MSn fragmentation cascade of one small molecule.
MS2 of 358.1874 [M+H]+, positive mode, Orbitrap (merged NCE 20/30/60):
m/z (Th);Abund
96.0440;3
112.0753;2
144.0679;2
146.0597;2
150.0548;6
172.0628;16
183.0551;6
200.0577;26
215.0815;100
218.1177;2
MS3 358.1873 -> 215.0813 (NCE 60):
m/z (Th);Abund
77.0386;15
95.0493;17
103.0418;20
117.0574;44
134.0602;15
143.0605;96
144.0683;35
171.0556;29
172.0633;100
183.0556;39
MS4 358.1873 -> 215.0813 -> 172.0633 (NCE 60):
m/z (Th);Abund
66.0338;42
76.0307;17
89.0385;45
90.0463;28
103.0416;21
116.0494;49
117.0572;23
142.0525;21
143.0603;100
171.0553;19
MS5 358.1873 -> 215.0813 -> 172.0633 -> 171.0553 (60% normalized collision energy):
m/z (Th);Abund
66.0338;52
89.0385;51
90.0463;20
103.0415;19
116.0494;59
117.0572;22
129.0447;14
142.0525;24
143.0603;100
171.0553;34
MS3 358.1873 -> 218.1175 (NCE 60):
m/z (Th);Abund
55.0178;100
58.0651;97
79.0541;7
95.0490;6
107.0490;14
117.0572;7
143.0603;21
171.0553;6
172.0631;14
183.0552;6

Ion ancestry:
C18H24N5O3+ -(C6H13N3O)-> C12H11N2O2+ -(C2H3O)-> C10H8N2O+ -(H)-> C10H7N2O+
1. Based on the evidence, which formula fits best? C18H23N5O3
2. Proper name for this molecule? 2-{4-[1-(2-methoxyphenyl)-5-methyl-1H-pyrazole-4-carbonyl]piperazin-1-yl}acetamide
3. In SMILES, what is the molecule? COc1ccccc1-n1ncc(C(=O)N2CCN(CC(N)=O)CC2)c1C
